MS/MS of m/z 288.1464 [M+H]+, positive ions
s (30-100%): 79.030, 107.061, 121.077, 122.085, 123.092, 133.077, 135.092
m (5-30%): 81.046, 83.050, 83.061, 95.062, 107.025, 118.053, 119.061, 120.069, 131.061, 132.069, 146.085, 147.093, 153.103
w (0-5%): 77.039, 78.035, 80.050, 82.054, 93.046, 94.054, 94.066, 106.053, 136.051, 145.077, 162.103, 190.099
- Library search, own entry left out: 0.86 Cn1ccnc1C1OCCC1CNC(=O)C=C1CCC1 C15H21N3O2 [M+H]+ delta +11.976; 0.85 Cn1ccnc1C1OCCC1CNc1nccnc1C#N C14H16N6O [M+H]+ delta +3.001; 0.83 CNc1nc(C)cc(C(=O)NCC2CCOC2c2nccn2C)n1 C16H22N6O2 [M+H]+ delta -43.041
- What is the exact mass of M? 287.1382
- Elemental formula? C14H17N5O2
- Can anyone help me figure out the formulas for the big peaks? 133.077 C8H9N2+; 107.061 C6H7N2+; 79.030 C4H3N2+
- Groups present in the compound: amide, imidazole, pyrimidine
- What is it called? N-{[(2R,3S)-2-(1-methyl-1H-imidazol-2-yl)oxolan-3-yl]methyl}pyrimidine-4-carboxamide
- Proposed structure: Cn1ccnc1C1OCCC1CNC(=O)c1ccncn1
- Which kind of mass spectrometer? Bruker timsTOF Pro 2
- CE: 60 eV
- CCS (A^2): 164.8
